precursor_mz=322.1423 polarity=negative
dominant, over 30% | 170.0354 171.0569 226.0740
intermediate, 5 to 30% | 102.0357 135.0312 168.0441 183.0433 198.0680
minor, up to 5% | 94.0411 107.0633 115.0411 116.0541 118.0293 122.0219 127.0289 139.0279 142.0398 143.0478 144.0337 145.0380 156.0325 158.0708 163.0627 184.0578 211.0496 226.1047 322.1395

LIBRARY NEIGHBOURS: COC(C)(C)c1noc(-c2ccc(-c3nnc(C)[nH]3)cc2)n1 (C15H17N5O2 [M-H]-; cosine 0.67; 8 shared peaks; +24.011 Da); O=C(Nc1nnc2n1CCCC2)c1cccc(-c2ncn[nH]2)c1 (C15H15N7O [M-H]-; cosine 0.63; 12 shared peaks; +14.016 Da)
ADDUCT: [M-H]-
NEUTRAL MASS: 323.1495
CANDIDATE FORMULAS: C16H17N7O (+0.4 ppm), C8H18F5N7O (+0.9 ppm), C16H25N3S2 (+1.8 ppm), C15H21N3O5 (+4.5 ppm), C10H22ClN7O3 (+7.2 ppm); 34 CHNOPSFCl formulas within 10 ppm
FORMULA: C16H17N7O
FRAGMENTS: 198.0680 C11H8N3O-; 171.0569 C10H7N2O-; 170.0354 C9H4N3O-; 135.0312 C5H3N4O-; 102.0357 C7H4N-
SMILES: Cn1cnc(-c2ccc(C(=O)Nc3nnc4n3CCCC4)cc2)n1
INSTRUMENT: Bruker timsTOF Pro 2
COLLISION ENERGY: 60 eV
CCS: 190.9
